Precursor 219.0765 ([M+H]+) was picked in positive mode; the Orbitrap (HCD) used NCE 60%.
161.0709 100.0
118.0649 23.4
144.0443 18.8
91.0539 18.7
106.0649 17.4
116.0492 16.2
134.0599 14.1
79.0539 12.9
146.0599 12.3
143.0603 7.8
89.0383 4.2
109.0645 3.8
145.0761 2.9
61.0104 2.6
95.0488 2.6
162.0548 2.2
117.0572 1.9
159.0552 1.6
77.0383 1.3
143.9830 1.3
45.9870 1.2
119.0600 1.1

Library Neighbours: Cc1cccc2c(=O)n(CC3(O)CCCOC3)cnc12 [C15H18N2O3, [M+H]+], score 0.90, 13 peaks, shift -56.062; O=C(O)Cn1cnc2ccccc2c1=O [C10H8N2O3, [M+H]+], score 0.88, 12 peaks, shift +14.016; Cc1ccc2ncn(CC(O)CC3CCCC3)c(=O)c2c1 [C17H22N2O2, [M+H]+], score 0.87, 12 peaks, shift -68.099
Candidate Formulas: C11H10N2O3 (+0.4 ppm), C9H12F2N2S (+1.4 ppm), C7H14F3O2P (+4.0 ppm), C8H11FN2O4 (-4.9 ppm); 7 CHNOPSFCl formulas within 5 ppm
Formula: C11H10N2O3
Fragments: 161.0709 C9H9N2O+, 144.0443 C9H6NO+, 143.0603 C9H7N2+
Groups: carboxylic acid, benzene ring, pyrimidine
Smiles: Cc1cccc2c(=O)n(CC(=O)O)cnc12
